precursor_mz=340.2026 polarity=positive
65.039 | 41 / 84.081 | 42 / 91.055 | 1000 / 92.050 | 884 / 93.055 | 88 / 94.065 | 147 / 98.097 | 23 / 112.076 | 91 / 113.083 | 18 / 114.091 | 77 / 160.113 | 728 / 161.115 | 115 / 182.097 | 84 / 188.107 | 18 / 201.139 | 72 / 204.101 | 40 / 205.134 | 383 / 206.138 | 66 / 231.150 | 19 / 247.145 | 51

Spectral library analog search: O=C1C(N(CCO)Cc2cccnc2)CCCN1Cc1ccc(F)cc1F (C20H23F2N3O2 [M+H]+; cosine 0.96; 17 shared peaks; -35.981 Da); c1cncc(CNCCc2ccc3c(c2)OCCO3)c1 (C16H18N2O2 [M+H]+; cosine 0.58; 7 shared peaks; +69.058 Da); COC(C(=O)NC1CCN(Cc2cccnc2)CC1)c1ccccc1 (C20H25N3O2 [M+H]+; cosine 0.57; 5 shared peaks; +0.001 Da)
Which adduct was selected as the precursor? [M+H]+
What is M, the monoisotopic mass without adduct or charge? 339.1947
Assigned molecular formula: C20H25N3O2
MS2 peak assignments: 205.134 C12H17N2O+; 160.113 C11H14N+; 94.065 C6H8N+; 92.050 C6H6N+; 91.055 C7H7+
What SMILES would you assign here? O=C1C(N(CCO)Cc2cccnc2)CCCN1Cc1ccccc1
MS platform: Bruker timsTOF Pro 2
CE: 40 eV
Collision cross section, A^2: 182.1
